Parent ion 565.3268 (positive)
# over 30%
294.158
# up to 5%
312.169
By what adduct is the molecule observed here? [2M+Na]+. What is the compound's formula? C16H21N3O. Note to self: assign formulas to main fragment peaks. 294.158 C16H21N3NaO+. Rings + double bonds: 8. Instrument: Bruker timsTOF Pro 2. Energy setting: 40 eV. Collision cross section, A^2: 263.0.
